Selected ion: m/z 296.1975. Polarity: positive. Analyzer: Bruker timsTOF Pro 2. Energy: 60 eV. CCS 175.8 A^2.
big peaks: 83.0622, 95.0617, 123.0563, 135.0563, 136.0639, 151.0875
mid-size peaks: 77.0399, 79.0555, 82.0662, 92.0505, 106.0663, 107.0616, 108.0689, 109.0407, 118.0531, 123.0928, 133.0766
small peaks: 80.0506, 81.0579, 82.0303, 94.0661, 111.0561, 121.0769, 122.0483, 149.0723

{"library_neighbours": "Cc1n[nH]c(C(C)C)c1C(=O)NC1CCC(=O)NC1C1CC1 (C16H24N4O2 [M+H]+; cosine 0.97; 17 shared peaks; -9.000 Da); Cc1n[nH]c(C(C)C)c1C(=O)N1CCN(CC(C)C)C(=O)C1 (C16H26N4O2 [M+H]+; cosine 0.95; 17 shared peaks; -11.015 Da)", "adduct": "[M+H]+", "neutral_mass": "295.1896", "candidate_formulas": "C15H25N3O3 (+2.1 ppm), C13H30NO4P (-3.5 ppm), C15H25F4N (-7.1 ppm); 13 CHNOPSFCl formulas within 10 ppm", "formula": "C15H25N3O3", "fragments": "151.0875 C8H11N2O+, 136.0639 C7H8N2O+, 135.0563 C7H7N2O+, 133.0766 C8H9N2+, 123.0928 C7H11N2+, 123.0563 C6H7N2O+, 108.0689 C6H8N2+, 83.0622 C4H7N2+", "smiles": "Cc1n[nH]c(C(C)C)c1C(=O)NCC(O)C1CCOCC1"}
